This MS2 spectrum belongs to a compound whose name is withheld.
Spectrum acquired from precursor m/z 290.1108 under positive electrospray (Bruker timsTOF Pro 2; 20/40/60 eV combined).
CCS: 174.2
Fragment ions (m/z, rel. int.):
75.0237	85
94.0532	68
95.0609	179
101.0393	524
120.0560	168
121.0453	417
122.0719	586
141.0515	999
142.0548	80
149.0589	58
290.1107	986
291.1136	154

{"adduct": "[M+H]+", "formula": "C15H13F2N3O", "smiles": "CC(C(=O)N1Cc2cncnc2C1)c1ccc(F)cc1F"}
